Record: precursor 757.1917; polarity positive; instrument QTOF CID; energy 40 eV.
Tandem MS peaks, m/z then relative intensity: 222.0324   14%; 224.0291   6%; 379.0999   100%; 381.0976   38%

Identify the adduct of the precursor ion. [2M+H]+. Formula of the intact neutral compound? C17H19ClN4O2S.
